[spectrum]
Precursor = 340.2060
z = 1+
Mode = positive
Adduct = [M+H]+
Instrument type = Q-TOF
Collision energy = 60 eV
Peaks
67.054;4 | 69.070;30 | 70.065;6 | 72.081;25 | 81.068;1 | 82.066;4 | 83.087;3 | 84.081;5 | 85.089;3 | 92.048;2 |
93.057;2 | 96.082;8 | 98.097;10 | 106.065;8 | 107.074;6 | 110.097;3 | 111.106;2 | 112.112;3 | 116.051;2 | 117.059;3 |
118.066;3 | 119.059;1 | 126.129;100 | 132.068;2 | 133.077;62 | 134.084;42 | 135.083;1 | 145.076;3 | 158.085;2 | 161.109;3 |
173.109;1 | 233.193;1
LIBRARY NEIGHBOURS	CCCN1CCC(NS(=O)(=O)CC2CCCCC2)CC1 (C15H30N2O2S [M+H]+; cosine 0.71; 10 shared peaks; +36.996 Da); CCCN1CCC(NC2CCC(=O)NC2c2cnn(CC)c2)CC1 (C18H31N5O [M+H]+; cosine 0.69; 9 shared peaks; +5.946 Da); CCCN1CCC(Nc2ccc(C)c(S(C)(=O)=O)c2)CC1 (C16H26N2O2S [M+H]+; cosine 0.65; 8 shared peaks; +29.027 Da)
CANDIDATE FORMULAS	C25H25N (+0.1 ppm), C17H29N3O2S (+2.0 ppm), C14H27F2N3O4 (+5.2 ppm), C17H26FN3O3 (+8.6 ppm); 28 CHNOPSFCl formulas within 10 ppm
FORMULA	C17H29N3O2S
GROUPS	tertiary amine; aniline nitrogen; sulfonamide; benzene ring; piperidine
SMILES	CCCS(=O)(=O)Nc1cccc(NC2CCN(CC)C(C)C2)c1
